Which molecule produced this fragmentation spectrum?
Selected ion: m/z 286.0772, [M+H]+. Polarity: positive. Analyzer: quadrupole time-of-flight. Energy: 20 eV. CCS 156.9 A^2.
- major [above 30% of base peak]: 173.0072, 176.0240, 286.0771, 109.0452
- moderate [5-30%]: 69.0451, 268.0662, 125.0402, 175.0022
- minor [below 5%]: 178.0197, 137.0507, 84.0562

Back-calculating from [M+H]+, 286.0772 - 1.0073 yields a neutral mass of 285.0699 Da.
Taking C10H12FN5O2S from the 36 candidates at 10 ppm (+1.2 ppm error, RDBE 7).
Observed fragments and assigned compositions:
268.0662 C10H11FN5OS+, loss of water (H2O)
176.0240 C3H6N5O2S+, loss of C7H7F
173.0072 C7H6FO2S+, loss of C3H7N5
109.0452 C7H6F+, loss of C3H7N5O2S; fluorobenzyl
Matched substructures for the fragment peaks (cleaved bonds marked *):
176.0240 *S(=O)(=O)NCc1nnn(C)n1
173.0072 *S(=O)(=O)c1c(C)cccc1F
109.0452 *c1c(C)cccc1F
The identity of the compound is C(NS(=O)(=O)c1c(C)cccc1F)c1nnn(C)n1, formula C10H12FN5O2S.
